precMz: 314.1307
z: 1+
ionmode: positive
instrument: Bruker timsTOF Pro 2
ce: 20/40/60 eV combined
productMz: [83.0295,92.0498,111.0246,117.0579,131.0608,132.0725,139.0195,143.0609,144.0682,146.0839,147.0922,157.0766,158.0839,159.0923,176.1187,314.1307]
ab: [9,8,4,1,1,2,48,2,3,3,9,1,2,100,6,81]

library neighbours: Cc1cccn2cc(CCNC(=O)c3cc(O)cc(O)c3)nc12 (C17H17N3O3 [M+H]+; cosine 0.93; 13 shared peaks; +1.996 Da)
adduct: [M+H]+
formula: C17H16FN3O2
rdbe: 11
smiles: Cc1cccn2cc(CCNC(=O)c3ccc(O)cc3F)nc12
name: 2-fluoro-4-hydroxy-N-(2-{8-methylimidazo[1,2-a]pyridin-2-yl}ethyl)benzamide
